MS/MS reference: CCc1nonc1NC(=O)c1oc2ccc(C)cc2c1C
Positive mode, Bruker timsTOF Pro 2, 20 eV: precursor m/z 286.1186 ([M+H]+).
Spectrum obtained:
119.087 [4%] "C9H11+"
140.046 [3%] "C5H6N3O2+"
147.081 [17%] "C10H11O+"
173.060 [100%] "C11H9O2+"
215.082 [11%]
241.098 [7%]
256.121 [7%]
268.108 [2%] "C15H14N3O2+"
286.120 [21%] "C15H16N3O3+"
